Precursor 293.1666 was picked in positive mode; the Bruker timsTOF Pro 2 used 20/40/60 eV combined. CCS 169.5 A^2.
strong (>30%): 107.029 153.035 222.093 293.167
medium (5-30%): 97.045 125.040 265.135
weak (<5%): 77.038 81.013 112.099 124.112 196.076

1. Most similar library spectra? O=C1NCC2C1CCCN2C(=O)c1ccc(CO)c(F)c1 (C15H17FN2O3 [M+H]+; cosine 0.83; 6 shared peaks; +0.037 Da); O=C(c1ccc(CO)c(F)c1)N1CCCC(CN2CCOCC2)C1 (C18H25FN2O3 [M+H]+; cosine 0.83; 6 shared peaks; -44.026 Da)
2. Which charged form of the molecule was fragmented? [M+H]+
3. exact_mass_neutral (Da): 292.1587
4. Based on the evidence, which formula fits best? C16H21FN2O2
5. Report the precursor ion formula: C16H22FN2O2+
6. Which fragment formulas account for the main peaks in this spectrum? 265.135 C14H18FN2O2+, 222.093 C12H13FNO2+, 196.076 C10H11FNO2+, 153.035 C8H6FO2+, 125.040 C7H6FO+, 112.099 C6H12N2+, 107.029 C7H4F+, 97.045 C6H6F+
7. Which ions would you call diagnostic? 77.038 = phenyl
8. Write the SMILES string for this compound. O=C(c1ccc(CO)c(F)c1)N1CCC(N2CCCC2)C1
